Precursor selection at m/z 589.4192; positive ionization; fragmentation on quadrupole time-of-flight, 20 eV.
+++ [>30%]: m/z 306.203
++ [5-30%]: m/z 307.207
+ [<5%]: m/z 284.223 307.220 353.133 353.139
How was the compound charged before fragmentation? [2M+Na]+. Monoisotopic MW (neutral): 283.2147. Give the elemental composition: C16H29NO3.
